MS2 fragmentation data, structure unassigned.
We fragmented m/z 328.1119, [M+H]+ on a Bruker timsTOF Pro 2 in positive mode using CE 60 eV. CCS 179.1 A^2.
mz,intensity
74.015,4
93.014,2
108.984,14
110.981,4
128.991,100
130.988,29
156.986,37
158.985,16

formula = C16H19ClFNO3
groups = ester; amide; benzene ring; piperidine; aryl fluoride; aryl chloride
smiles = CCOC(=O)CC1CCN(C(=O)c2ccc(F)c(Cl)c2)CC1
